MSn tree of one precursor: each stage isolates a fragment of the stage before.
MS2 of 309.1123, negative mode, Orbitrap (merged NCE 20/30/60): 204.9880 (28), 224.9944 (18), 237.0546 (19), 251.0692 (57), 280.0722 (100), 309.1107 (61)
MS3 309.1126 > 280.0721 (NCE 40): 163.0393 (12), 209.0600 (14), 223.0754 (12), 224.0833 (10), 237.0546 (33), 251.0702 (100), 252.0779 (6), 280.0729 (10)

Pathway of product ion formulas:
C19H17O4- -(C2H5)-> C17H12O4-
{"adduct": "[M-H]-", "formula": "C19H18O4", "class": "Cycloheptafurans", "name": "8-ethoxy-6-(4-hydroxyphenyl)-1,3-dimethyl-4H-cyclohepta[c]furan-4-one", "smiles": "CCOc1cc(-c2ccc(O)cc2)cc(=O)c2c(C)oc(C)c12"}
